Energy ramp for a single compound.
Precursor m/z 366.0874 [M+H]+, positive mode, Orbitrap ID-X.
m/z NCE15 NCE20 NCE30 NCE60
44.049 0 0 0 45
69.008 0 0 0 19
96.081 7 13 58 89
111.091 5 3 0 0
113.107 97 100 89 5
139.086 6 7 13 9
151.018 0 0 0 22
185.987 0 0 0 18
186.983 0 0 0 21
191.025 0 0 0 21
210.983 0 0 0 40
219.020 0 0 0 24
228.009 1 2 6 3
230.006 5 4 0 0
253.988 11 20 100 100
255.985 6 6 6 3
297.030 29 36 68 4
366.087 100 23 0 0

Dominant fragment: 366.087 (C16H18Cl2N5O+) at low energy, 253.988 (C10H6Cl2N3O+) at high energy.
{"fragments": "297.030 C12H11Cl2N4O+, 253.988 C10H6Cl2N3O+, 210.983 C9H5Cl2N2+, 139.086 C7H11N2O+, 113.107 C6H13N2+, 96.081 C6H10N+, 69.008 C2HN2O+, 44.049 C2H6N+", "formula": "C16H17Cl2N5O", "smiles": "O=C(NCCN1CC=CC1)Nc1ccn(-c2ccc(Cl)cc2Cl)n1"}
